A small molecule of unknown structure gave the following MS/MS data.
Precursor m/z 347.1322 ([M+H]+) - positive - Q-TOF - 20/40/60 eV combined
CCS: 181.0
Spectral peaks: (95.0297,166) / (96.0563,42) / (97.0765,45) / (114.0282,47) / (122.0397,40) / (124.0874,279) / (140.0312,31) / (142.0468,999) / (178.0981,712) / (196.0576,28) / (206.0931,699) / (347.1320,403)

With [M+H]+ as the ion type, we get M = 347.1322 - 1.0073 = 346.1249.
Formula: C17H16F2N4O2, +2.3 ppm, RDBE 11 (one of 79 candidates at 10 ppm).
Going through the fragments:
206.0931 C10H12N3O2+, loss of C7H5F2N
142.0468 C7H6F2N+, loss of C10H11N3O2
124.0874 C6H10N3+, loss of C11H7F2NO2
97.0765 C5H9N2+, loss of C12H8F2N2O2
95.0297 C6H4F+, loss of C11H13FN4O2
Fragment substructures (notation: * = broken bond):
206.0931 *C(=O)CC(*)C(=O)N1CCCc2n[nH]cc21
142.0468 *CN(*)c1ccc(F)cc1F
124.0874 *N1CCCc2n[nH]cc21
97.0765 *CCc1n[nH]cc1*
Annotation: C1(=O)CC(C(=O)N2CCCc3n[nH]cc32)CN1c1ccc(F)cc1F, C17H16F2N4O2
